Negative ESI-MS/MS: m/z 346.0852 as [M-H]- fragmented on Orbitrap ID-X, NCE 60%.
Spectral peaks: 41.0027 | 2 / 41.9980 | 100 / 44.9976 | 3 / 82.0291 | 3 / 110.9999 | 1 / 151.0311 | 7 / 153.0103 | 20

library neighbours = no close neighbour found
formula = C18H18ClNO4
diagnostic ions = 41.9980 = cyanate
smiles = O=C(O)CC(CNC(=O)OCc1ccccc1)c1ccc(Cl)cc1
